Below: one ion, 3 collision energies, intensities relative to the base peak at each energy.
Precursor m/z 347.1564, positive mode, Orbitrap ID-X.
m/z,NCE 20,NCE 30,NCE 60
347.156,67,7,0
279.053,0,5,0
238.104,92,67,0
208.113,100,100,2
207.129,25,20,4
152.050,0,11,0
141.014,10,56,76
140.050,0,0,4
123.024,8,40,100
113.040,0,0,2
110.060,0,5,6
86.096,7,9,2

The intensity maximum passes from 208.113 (C12H15FNO+) at low energy to 123.024 (C7H4FO+) at high energy.
adduct	[M+H]+
formula	C19H20F2N2O2
smiles	CC(C)(CNC(=O)c1ccccc1F)CNC(=O)c1ccccc1F
